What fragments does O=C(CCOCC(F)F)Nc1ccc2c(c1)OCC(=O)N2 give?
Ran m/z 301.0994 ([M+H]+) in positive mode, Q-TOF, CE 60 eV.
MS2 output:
mass/charge	65.020	78.034	80.050	95.031	95.061	107.061	108.045	120.045	135.056	163.050
RelativeIntensity	0.110	0.128	0.666	0.084	0.327	0.613	0.189	0.119	1.000	0.171
label	C2H3F2+	C5H4N+	C5H6N+	C3H5F2O+	C5H7N2+	C6H7N2+	C6H6NO+	C7H6NO+	C7H7N2O+	C8H7N2O2+
